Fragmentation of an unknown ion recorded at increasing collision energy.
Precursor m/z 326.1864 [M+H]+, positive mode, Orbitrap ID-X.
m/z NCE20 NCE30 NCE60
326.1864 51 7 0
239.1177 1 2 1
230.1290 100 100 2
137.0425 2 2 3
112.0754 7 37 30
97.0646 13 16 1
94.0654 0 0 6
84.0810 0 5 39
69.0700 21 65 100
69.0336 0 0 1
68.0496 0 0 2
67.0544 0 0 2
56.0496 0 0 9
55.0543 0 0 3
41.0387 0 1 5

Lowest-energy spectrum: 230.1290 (C13H16N3O+) on top. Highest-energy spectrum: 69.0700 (C5H9+) on top.
Molecular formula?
C19H23N3O2
Resolved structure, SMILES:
C1CN(C(=O)C2CCCC2)CCC1c1noc(-c2ccccc2)n1
Chemical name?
1-CYCLOPENTANECARBONYL-4-(5-PHENYL-1,2,4-OXADIAZOL-3-YL)PIPERIDINE
